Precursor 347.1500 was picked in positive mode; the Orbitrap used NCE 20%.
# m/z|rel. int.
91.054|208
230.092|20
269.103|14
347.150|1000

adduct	[M+H]+
formula	C20H18N4O2
groups	benzene ring, imidazole, pyrimidine
smiles	c1cccc(Cn2c(=O)n(C)c(=O)c3c2nc(-c2ccccc2)n3C)c1
